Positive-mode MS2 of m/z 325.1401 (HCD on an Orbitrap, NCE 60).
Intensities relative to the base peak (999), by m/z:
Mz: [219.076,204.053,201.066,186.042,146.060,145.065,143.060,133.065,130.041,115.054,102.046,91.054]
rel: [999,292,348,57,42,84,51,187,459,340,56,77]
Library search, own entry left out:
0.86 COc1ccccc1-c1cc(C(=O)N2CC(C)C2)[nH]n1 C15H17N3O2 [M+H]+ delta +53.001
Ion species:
[M+H]+
So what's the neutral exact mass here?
324.1335
Which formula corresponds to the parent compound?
C16H16N6O2
Annotate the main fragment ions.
201.066 C11H9N2O2+, 186.042 C10H6N2O2+, 143.060 C9H7N2+, 91.054 C7H7+
In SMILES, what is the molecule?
n1ccnn1C1CN(C(=O)c2cc(-c3ccccc3OC)n[nH]2)C1
